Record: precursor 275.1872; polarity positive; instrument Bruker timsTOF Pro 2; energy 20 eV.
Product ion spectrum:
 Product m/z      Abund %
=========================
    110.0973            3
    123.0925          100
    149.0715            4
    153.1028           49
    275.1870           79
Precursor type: [M+H]+. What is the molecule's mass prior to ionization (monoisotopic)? 274.1794. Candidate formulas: C15H22N4O (+2.1 ppm), C15H30S2 (+3.8 ppm), C13H27N2O2P (-4.0 ppm), C10H22F4N4 (+6.8 ppm); 8 CHNOPSFCl formulas within 10 ppm. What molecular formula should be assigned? C15H22N4O. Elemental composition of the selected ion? C15H23N4O+. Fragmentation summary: 153.1028 C8H13N2O+, 149.0715 C8H9N2O+, 123.0925 C7H11N2+. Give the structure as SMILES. CN(Cc1ccccn1)C(=O)NC1CC12CCNCC2.
